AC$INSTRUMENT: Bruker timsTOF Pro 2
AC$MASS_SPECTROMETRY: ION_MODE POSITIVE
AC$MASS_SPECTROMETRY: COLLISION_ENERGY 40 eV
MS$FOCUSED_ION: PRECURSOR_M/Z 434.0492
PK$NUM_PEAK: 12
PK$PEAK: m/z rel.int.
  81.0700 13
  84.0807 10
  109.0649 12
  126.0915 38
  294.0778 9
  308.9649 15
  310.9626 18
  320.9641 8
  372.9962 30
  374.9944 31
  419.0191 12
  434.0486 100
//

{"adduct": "[M+H]+", "precursor_ion": "C17H17BrF4N3O+", "fragments": "372.9962 C15H10BrF4N2+, 320.9641 C11H6BrF4N2+, 308.9649 C10H6BrF4N2+, 294.0778 C15H10F4N2+, 126.0915 C7H12NO+, 109.0649 C7H9O+, 84.0807 C5H10N+, 81.0700 C6H9+", "formula": "C17H16BrF4N3O", "rdbe": "9", "groups": "amide, aniline nitrogen, benzene ring, pyridine, piperidine, trifluoromethyl, aryl fluoride", "smiles": "NC(=O)CC1CCN(c2cc(C(F)(F)F)nc3c(F)cc(Br)cc23)CC1"}
